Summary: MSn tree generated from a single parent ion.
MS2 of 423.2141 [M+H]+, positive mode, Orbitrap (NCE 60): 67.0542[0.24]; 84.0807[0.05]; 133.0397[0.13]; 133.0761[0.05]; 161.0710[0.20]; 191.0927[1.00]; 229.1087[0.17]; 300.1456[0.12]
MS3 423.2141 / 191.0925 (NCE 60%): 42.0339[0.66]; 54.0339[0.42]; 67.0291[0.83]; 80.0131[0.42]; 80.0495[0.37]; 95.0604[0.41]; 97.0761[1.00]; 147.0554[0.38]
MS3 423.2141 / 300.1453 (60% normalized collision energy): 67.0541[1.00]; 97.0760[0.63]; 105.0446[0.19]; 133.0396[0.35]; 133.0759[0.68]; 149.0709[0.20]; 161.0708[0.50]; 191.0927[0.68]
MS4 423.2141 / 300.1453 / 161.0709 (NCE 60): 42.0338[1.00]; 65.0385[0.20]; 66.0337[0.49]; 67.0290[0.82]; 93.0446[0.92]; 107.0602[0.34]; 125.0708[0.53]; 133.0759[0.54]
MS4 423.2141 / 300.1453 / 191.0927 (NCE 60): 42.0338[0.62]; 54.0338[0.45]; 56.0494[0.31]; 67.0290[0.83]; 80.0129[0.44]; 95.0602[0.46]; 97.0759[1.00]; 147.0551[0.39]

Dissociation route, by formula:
C22H27N6O3+, minus C13H16N2O2 gives C9H11N4O+
C22H27N6O3+, minus C7H9NO gives C15H18N5O2+, minus C6H9N3O gives C9H9N2O+
C22H27N6O3+, minus C7H9NO gives C15H18N5O2+, minus C6H7NO gives C9H11N4O+
{"formula": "C22H26N6O3", "smiles": "n1c(-n2nc(C)cc2C)ccc(=O)n1C1CCN(C(=O)Nc2ccccc2OC)CC1"}
